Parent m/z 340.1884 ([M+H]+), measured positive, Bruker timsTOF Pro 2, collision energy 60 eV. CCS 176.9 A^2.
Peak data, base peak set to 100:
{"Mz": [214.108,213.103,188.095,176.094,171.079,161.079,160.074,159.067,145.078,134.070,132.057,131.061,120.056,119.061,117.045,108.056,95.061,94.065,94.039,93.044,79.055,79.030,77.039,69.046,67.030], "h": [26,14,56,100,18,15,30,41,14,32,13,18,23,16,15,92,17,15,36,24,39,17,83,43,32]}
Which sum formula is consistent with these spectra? C17H21N7O. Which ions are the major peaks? 188.095 C9H10N5+, 176.094 C8H10N5+, 108.056 C5H6N3+, 77.039 C6H5+, 69.046 C3H5N2+. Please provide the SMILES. Cc1cc(-n2cccn2)nc(NC2CC(Cn3ccnc3)CC2O)n1.
